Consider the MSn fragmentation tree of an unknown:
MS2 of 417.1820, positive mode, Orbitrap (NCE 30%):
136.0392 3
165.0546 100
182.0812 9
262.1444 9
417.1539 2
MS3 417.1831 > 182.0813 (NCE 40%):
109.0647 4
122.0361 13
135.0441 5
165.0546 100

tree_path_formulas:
C22H26FN2O5+ -(C13H14FNO2)-> C9H12NO3+
Determine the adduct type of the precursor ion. [M+H]+. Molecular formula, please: C22H25FN2O5. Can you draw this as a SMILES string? COc1ccc(C(=O)NC2CCCC(OC(=O)Nc3ccc(F)cc3)C2)c(OC)c1.
